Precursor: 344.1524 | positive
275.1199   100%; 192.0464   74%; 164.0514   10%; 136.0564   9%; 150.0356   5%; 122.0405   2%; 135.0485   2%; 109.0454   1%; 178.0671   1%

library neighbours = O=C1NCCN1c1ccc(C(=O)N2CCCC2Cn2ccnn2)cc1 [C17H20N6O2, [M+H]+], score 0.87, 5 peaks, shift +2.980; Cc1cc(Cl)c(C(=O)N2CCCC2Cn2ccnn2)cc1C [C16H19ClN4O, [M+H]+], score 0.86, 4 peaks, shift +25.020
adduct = [M+H]+
formula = C17H18FN5O2
smiles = O=C1CCc2cc(C(=O)N3CCCC3Cn3ccnn3)c(F)cc2N1
instrument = Bruker timsTOF Pro 2
collision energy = 20/40/60 eV combined
ccs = 184.8
